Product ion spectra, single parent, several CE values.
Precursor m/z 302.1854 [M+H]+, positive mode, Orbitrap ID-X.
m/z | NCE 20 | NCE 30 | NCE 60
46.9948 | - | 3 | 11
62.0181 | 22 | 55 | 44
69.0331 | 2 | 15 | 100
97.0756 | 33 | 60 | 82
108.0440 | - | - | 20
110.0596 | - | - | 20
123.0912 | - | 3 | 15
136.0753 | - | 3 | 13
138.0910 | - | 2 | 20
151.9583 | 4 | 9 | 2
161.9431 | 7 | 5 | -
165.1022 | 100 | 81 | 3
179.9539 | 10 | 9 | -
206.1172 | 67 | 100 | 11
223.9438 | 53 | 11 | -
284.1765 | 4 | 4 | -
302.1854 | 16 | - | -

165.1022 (C9H13N2O+) rules the low-energy spectrum, and 69.0331 (C4H5O+) rules the high-energy one.
- Annotated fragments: 206.1172 C12H16NO2+, 165.1022 C9H13N2O+, 138.0910 C8H12NO+, 136.0753 C8H10NO+, 123.0912 C7H11N2+, 110.0596 C6H8NO+, 108.0440 C6H6NO+, 97.0756 C5H9N2+
- Give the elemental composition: C17H23N3O2
- Compound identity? 3-(3,5-dimethyl-1H-pyrazol-1-yl)-N-(4-ethoxyphenyl)butanamide
- Identify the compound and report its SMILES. CCOc1ccc(NC(=O)CC(C)n2nc(C)cc2C)cc1
